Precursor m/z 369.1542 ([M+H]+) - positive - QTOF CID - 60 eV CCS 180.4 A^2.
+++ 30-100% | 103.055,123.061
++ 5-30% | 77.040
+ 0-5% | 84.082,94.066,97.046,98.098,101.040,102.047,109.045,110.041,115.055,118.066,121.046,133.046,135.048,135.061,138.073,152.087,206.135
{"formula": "C17H19F3N4O2", "smiles": "O=C(O)c1nnn(C2CCN(CCc3cccc(F)c3)CC2)c1C(F)F", "name": "5-(difluoromethyl)-1-{1-[2-(3-fluorophenyl)ethyl]piperidin-4-yl}-1H-1,2,3-triazole-4-carboxylic acid"}
